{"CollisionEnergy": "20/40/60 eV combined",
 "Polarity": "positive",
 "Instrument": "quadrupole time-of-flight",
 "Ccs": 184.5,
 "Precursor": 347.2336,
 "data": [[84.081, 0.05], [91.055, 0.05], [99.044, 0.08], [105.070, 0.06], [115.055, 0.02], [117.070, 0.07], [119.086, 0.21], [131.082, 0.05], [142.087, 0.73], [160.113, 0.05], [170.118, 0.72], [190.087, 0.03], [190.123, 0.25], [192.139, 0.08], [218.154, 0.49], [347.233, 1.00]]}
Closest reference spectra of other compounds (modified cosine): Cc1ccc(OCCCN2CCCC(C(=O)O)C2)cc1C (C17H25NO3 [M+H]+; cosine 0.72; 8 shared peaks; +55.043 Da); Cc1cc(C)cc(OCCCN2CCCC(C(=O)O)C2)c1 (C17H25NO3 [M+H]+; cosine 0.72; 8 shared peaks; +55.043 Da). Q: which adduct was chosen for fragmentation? [M+H]+. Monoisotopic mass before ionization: 346.2256. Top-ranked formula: C20H30N2O3. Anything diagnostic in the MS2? 91.055 = benzyl/tropylium, 84.081 = tetrahydropyridinium (piperidine type). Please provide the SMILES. Cc1ccccc1C1CN(CCCN2CCC(C(=O)O)CC2)CCO1.
